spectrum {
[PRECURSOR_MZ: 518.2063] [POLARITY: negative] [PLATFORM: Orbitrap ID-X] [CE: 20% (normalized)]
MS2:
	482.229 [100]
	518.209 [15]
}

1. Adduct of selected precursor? [M+Cl]-
2. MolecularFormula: C26H33N3O6
3. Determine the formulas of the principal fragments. 482.229 C26H32N3O6-
4. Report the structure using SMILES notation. CCOC(=O)c1c(C)[nH]c(C(=O)N2CCC(C(C)C(=O)NCc3ccc4c(c3)OCO4)CC2)c1C
